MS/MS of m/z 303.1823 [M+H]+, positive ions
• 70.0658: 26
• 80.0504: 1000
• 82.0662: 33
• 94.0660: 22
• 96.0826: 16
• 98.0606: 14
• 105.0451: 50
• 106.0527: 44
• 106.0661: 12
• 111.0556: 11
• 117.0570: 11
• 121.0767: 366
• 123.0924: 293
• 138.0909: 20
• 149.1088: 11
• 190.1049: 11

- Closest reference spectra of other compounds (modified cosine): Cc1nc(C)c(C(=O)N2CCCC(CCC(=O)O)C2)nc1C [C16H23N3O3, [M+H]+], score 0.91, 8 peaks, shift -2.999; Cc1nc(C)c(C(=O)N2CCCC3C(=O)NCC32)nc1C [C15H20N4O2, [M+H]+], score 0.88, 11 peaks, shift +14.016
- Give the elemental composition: C16H22N4O2
- Any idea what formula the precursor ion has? C16H23N4O2+
- Fragment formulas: 123.0924 C7H11N2+, 121.0767 C7H9N2+, 106.0527 C6H6N2+, 105.0451 C6H5N2+, 82.0662 C5H8N+, 80.0504 C5H6N+
- What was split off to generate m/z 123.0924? C9H12N2O2
- Give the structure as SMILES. C1CCN(C(=O)c2nc(C)c(C)nc2C)C2CN(C)C(=O)C12
- MS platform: Bruker timsTOF Pro 2
- Energy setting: 60 eV
- CCS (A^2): 168.4
